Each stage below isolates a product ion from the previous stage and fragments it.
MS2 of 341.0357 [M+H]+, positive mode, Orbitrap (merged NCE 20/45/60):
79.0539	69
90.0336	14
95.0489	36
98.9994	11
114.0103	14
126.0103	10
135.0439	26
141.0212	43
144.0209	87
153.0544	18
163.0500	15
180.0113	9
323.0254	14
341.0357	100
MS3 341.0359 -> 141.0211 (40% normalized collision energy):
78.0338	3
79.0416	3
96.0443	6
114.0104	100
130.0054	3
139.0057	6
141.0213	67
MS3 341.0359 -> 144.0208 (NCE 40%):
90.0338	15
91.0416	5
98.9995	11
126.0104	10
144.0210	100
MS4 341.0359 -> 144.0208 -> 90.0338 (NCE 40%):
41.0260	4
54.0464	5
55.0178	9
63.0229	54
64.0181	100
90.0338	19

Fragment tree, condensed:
C14H14ClN2O4S+ -(C8H8O4S)-> C6H6ClN2+
Q: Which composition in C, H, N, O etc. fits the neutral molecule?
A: C14H13ClN2O4S
Q: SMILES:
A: Cc1cc(S(=O)(=O)NCc2cc(Cl)ccn2)ccc1C(=O)O
